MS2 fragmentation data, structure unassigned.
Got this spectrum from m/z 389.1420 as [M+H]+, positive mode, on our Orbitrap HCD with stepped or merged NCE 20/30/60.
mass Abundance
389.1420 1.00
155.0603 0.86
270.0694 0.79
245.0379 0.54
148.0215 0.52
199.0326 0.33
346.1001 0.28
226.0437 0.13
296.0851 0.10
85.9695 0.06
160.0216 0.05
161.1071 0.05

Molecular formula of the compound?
C22H20N4OS
Notes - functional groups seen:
amide, aniline nitrogen, benzene ring, indole, piperazine, thiazole
Propose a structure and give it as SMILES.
O=C(c1csc(-c2cc3ccccc3[nH]2)n1)N1CCN(c2ccccc2)CC1
